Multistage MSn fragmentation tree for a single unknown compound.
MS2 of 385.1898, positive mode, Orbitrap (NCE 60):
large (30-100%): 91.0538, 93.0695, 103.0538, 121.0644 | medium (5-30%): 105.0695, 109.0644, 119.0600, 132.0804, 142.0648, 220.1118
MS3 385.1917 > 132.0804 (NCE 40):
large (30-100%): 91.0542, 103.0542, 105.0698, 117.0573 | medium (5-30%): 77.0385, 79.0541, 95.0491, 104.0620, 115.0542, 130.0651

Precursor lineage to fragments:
C25H25N2O2+ -(C16H15NO2)-> C9H10N+
Q: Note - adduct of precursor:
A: [M+H]+
Q: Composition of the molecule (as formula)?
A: C25H24N2O2
Q: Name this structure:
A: N-[2-(1H-indol-3-yl)-2-phenylethyl]-2-(4-methylphenoxy)acetamide
Q: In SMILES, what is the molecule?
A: Cc1ccc(OCC(=O)NCC(c2ccccc2)c2c[nH]c3ccccc23)cc1
